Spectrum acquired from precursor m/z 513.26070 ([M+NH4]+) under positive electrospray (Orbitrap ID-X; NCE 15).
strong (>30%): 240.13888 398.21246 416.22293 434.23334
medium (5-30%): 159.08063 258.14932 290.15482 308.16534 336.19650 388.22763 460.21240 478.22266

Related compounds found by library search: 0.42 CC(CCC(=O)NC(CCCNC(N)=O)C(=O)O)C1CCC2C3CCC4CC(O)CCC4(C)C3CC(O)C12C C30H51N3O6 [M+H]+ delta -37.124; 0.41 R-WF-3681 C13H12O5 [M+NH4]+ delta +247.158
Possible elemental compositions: C15H32F3N7O8 (+0.9 ppm), C23H30N9O2P (+1.7 ppm), C19H38N5O6PS (-2.4 ppm), C28H33NO7 (+2.4 ppm), C20H38ClN5O5S (-2.7 ppm); 103 CHNOPSFCl formulas within 5 ppm
What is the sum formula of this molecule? C28H33NO7
The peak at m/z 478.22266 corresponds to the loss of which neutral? H5NO
Q: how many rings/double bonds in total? 13
Chemotaxonomic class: Cytochalasans
Compound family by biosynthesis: Alkaloids / Pseudoalkaloids
Candidate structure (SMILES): CC1CC=CC2C3OC3(C)C(C)C3C(Cc4ccccc4)NC(=O)C23OC(=O)OC=CC(C)(O)C1=O
It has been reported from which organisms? Mariannaea elegans, Aspergillus flavipes and 4 more
